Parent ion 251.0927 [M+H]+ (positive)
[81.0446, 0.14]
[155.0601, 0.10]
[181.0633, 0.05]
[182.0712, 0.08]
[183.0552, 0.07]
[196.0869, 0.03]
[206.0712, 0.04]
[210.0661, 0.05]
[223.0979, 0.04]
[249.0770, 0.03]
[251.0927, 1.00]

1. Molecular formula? C14H10N4O
2. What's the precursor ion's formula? C14H11N4O+
3. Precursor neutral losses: CO (carbon monoxide) to 223.0979, C2H3N (acetonitrile) to 210.0661
4. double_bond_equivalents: 12
5. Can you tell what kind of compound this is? Organoheterocyclic compounds > Pyridines and derivatives > Bipyridines and oligopyridines
6. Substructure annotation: nitrile, pyridine, imidazole
7. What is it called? Olprinone
8. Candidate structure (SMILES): n1ccn2cc(-c3cc(C#N)c(=O)[nH]c3C)ccc12
9. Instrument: Orbitrap ID-X
10. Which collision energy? merged NCE 20/60
